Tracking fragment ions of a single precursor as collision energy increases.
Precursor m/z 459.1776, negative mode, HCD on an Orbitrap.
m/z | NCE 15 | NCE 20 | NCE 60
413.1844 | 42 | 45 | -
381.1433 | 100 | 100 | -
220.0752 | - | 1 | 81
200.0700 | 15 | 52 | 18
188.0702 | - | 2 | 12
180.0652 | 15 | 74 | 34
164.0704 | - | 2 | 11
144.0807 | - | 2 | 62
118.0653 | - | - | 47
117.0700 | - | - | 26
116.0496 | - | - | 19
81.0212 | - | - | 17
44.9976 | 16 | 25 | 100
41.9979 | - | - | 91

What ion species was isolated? [M+HCOO]-
Peak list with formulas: 188.0702 C11H10NO2-, 164.0704 C9H10NO2-, 144.0807 C10H10N-, 118.0653 C8H8N-, 117.0700 C9H9-, 116.0496 C8H6N-, 81.0212 C4H3NO-, 44.9976 CHO2-
What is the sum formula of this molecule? C22H26N2O6
In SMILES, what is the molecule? C(c1ccccc1)C(NC(=O)CCNC(=O)c1ccc(OC)c(OC)c1)C(=O)OC
